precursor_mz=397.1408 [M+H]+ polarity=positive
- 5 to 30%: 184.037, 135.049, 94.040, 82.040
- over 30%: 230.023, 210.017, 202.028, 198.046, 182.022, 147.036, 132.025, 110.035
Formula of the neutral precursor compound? C17H16F4N6O
Which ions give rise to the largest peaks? 110.035 C4H4N3O+; 94.040 C4H4N3+; 82.040 C3H4N3+
Output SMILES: CC(C)(C)n1cc(NC(=O)c2nnn(-c3ccc(F)cc3)c2C(F)(F)F)cn1
Instrument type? Bruker timsTOF Pro 2
Which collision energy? 60 eV
CCS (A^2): 197.2
